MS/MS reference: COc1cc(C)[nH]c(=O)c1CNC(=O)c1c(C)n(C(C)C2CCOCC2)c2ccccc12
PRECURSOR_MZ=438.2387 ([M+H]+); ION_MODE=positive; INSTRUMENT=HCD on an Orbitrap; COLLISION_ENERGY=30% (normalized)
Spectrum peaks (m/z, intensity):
'152.0705' '100.0' C8H10NO2+;
'270.1493' '48.4' C17H20NO2+;
'140.0705' '6.1' C7H10NO2+;
'113.0959' '2.7' C7H13O+;
'158.0601' '2.3' C10H8NO+
